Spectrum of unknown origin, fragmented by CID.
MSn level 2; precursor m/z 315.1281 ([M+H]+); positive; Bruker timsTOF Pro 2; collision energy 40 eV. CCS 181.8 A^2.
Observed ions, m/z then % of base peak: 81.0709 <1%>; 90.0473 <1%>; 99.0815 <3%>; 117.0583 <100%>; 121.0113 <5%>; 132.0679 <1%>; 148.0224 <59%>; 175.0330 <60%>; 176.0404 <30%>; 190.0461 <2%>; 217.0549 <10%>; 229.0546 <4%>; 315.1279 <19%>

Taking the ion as [M+H]+, the neutral mass is 315.1281 - 1.0073 = 314.1208 Da.
Mass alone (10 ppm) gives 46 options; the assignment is C16H18N4OS, error +2.2 ppm, RDBE 10.
Working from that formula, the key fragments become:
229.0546 C11H9N4S+, loss of C5H10O
217.0549 C10H9N4S+, loss of C6H10O
Which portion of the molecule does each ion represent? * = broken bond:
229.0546 *CNc1nn2cc(-c3ccccc3)nc2s1
217.0549 *Nc1nn2cc(-c3ccccc3)nc2s1
Candidate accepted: C1CC(CNc2nn3cc(-c4ccccc4)nc3s2)CCO1, C16H18N4OS.
